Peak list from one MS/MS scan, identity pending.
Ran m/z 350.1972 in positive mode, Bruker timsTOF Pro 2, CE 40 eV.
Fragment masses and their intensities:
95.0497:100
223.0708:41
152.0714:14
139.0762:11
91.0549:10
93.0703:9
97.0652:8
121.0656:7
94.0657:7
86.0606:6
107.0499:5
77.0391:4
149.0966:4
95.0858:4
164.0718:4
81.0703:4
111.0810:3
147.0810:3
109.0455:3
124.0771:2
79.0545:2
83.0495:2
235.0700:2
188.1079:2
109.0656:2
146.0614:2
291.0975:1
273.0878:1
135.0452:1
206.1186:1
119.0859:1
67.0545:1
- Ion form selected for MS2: [M+H]+
- Which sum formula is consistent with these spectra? C19H27NO5
- Please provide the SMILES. CC(C)c1ccccc1OCC(=O)NCC(C(=O)O)C1CCOCC1
